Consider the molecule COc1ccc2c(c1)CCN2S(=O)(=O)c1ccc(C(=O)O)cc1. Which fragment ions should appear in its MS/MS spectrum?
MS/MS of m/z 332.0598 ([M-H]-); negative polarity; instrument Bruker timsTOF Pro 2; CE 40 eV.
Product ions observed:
high: 76.032 [C6H4-] 139.994 [C6H4O2S-] | mid: 120.022 [C7H4O2-] 133.053 [C8H7NO-] | low: 148.076 [C9H10NO-]
CCS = 179.0
